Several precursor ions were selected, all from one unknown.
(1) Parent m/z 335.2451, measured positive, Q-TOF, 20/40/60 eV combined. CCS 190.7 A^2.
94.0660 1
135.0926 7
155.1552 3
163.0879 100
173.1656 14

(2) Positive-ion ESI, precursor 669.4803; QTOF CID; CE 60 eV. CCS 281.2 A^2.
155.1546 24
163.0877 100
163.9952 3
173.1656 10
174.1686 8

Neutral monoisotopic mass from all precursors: 334.2378 from 335.2451 as [M+H]+, 334.2365 from 669.4803 as [2M+H]+.
Formula: C18H30N4O2
Fragments: from the [M+H]+ precursor, 173.1656 C9H21N2O+, 163.0879 C9H11N2O+, 135.0926 C8H11N2+
Smiles: Cc1cc(C)c(NC(=O)N2CCN(CC(C)(C)O)C(C)C2)c(C)n1
